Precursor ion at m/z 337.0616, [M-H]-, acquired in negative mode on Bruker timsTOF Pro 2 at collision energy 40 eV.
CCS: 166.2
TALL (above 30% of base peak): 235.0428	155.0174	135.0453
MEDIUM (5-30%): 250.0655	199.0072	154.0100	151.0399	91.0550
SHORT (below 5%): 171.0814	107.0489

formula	C13H14N4O5S
smiles	Cc1cc(C(=O)O)ccc1S(=O)(=O)Nc1cnn(CC(N)=O)c1
